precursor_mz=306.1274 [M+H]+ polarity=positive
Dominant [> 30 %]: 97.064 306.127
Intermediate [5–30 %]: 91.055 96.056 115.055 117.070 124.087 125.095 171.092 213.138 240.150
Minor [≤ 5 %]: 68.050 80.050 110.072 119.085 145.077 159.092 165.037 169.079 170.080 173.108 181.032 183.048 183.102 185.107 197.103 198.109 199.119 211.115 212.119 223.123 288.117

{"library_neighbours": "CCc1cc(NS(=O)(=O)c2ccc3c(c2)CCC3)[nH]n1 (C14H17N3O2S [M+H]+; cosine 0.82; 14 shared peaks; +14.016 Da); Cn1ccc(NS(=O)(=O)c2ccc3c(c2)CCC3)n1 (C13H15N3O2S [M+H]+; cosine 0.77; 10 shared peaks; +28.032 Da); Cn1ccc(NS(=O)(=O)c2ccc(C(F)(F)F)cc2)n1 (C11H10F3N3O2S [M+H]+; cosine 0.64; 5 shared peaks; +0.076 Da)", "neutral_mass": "305.1198", "formula": "C15H19N3O2S", "smiles": "CCCc1cc(NS(=O)(=O)c2ccc3c(c2)CCC3)n[nH]1", "instrument": "Bruker timsTOF Pro 2", "collision_energy": "20/40/60 eV combined", "ccs": "177.9"}
